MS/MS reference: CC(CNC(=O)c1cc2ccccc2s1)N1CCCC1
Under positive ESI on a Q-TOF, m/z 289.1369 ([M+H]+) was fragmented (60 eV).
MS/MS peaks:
x=89.039, height=58
x=133.011, height=88, ann=C8H5S+
x=161.006, height=100, ann=C9H5OS+
